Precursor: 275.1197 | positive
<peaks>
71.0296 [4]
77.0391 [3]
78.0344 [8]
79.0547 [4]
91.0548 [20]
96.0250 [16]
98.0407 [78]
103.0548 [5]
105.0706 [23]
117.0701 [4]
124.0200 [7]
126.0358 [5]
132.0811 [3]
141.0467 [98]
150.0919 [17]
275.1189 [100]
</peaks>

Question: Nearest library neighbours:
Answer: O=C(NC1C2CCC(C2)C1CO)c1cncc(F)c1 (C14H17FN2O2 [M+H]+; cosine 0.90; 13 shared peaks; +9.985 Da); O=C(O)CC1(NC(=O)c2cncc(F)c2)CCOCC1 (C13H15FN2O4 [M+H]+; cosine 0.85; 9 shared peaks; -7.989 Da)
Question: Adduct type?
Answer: [M+H]+
Question: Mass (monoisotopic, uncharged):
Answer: 274.1118
Question: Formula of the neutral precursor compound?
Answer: C15H15FN2O2
Question: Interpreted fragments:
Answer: 141.0467 C6H6FN2O+; 124.0200 C6H3FNO+; 98.0407 C5H5FN+; 96.0250 C5H3FN+; 78.0344 C5H4N+
Question: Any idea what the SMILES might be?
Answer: O=C(NC(CCO)c1ccccc1)c1cncc(F)c1
Question: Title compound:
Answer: 5-fluoro-N-(3-hydroxy-1-phenylpropyl)pyridine-3-carboxamide
Question: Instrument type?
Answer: Bruker timsTOF Pro 2
Question: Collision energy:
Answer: 20/40/60 eV combined
Question: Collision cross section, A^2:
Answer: 169.6
